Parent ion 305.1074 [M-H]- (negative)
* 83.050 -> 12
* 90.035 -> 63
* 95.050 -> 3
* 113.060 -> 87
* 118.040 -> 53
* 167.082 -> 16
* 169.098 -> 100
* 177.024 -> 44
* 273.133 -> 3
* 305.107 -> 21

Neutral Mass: 306.1150
Formula: C14H18N4O2S
Fragments: 177.024 C7H5N4S-; 113.060 C6H9O2-; 83.050 C5H7O-
Groups: alcohol; pyridine
Smiles: OCC1(CNc2nnc(-c3ccccn3)s2)CCOCC1
Instrument: Bruker timsTOF Pro 2
Collision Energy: 40 eV
Ccs: 185.6
